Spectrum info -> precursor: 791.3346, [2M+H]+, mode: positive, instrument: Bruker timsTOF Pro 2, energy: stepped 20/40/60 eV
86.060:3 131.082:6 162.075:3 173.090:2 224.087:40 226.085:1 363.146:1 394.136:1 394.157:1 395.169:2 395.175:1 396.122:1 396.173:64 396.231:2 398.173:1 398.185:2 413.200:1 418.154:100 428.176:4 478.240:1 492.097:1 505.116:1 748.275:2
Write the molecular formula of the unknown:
C22H22FN3O3
Note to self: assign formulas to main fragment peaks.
131.082 C5H11N2O2+
Molecular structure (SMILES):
NC(=O)C1CN(C(=O)CCc2c(-c3ccccc3)[nH]c3ccc(F)cc23)CCO1
